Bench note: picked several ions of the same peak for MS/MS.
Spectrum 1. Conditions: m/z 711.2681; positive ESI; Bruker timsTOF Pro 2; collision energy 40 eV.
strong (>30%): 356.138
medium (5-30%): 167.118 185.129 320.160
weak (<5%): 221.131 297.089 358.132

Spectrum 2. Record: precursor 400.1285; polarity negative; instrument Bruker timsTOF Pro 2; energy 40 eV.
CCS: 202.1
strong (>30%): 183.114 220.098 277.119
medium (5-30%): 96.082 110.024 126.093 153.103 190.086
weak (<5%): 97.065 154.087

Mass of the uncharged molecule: 355.1304 from 711.2681 as [2M+H]+; 355.1303 from 400.1285 as [M+HCOO]-.
Which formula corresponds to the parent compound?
C16H22ClN3O4
Which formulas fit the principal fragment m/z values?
from the [2M+H]+ precursor, 356.138 C16H23ClN3O4+; 320.160 C16H22N3O4+; 185.129 C9H17N2O2+; 167.118 C9H15N2O+
What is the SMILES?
CNC(=O)C12CCOCC1CN(C(=O)CCc1c(C)noc1Cl)C2
